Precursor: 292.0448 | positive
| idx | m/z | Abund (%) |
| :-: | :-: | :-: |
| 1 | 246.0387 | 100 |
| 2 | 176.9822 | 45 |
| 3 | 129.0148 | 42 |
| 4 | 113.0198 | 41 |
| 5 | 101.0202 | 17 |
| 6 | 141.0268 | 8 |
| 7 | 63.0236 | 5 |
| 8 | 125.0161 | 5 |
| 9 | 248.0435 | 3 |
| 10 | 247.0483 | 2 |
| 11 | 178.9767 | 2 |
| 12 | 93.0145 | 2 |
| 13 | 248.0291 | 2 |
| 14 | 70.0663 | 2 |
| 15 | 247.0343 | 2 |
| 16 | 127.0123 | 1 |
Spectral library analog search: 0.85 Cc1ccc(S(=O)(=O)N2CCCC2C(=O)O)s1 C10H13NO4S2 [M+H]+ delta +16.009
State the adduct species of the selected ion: [M+H]+
Which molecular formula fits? C11H11F2NO4S
Major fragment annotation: 125.0161 C2H7NO3S+, 113.0198 C6H3F2+
Annotated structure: O=C(O)C1CCCN1S(=O)(=O)c1c(F)cccc1F
Instrument: Bruker timsTOF Pro 2
CE: stepped 20/40/60 eV
Collision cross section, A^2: 161.8
